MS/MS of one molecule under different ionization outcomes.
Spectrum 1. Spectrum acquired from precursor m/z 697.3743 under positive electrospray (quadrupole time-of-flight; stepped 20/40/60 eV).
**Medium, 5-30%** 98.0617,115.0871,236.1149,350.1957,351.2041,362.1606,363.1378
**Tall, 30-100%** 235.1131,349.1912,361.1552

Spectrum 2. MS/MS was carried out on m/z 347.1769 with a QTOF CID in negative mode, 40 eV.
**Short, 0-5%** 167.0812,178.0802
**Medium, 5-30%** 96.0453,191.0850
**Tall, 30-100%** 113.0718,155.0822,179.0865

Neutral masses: 348.1835 from 697.3743 as [2M+H]+; 348.1842 from 347.1769 as [M-H]-.
{"formula": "C22H24N2O2", "fragments": "from the [M-H]- precursor, 191.0850 C15H11-, 179.0865 C14H11-, 155.0822 C7H11N2O2-, 113.0718 C5H9N2O-, 96.0453 C5H6NO-", "smiles": "C(CCC(=O)NC1CCC(=O)NC1)c1ccc2c(c1)-c1ccccc1C2", "name": "4-(9H-fluoren-3-yl)-N-(6-oxopiperidin-3-yl)butanamide"}
